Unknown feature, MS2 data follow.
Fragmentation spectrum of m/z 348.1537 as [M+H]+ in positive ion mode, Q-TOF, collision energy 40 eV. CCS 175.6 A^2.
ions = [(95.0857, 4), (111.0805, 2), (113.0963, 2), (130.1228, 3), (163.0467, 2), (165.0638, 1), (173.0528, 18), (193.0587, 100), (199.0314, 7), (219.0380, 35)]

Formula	C15H20F3N3O3
Smiles	O=C(NCCC1CCCCO1)Nc1cccn(CC(F)(F)F)c1=O
